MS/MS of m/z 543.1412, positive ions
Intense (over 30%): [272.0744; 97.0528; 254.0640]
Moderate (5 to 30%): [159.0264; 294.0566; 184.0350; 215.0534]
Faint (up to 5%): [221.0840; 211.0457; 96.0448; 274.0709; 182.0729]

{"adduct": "[2M+H]+", "formula": "C15H13NO2S", "fragments": "272.0744 C15H14NO2S+; 254.0640 C15H12NOS+; 97.0528 C5H7NO+", "smiles": "Cc1cnc(CS(=O)c2ccc3ccccc3c2)o1", "instrument": "Bruker timsTOF Pro 2", "collision_energy": "stepped 20/40/60 eV", "ccs": "222.5"}
